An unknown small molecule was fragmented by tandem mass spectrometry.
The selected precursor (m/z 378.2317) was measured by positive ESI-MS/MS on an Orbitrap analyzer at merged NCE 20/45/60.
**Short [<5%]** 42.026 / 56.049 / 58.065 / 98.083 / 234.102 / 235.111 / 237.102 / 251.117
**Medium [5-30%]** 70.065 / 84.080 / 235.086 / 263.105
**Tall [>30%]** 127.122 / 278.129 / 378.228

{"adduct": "[M+H]+", "formula": "C19H31N5OS", "smiles": "C1CN(CC#CCOC2CCN(c3nnc(C)s3)CC2)CCN1C(C)C"}
